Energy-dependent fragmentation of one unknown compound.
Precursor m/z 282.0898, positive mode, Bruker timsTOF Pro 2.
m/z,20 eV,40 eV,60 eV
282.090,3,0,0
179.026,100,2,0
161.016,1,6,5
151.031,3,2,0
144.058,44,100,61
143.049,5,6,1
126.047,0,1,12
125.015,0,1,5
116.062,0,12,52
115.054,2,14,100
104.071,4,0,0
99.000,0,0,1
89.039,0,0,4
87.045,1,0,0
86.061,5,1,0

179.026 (C10H8ClO+) dominates at low energy and 115.054 (C9H7+) at high energy.
Which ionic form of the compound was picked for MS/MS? [M+H]+. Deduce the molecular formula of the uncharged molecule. C14H16ClNO3. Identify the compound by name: 4-{[2-(2-chlorophenyl)cyclopropyl]formamido}butanoic acid. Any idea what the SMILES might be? O=C(O)CCCNC(=O)C1CC1c1ccccc1Cl.
